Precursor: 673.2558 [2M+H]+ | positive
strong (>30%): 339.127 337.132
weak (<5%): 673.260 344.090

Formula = C17H21ClN2O3
Rdbe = 8
Instrument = Bruker timsTOF Pro 2
Collision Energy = 20 eV
Ccs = 250.1
